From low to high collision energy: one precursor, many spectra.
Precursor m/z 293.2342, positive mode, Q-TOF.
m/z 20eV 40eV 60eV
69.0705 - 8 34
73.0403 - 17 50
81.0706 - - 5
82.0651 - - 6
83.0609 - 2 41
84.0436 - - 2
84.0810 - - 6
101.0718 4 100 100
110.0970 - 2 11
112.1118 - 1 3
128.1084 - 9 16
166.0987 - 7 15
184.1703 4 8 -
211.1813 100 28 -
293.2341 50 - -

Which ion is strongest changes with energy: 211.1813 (C12H23N2O+) at the low end, 101.0718 (C4H9N2O+) at the high end.
{"adduct": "[M+H]+", "formula": "C16H28N4O", "smiles": "c1cnc(C)n1CCCNC(=O)NC(C)C1CCCCC1"}
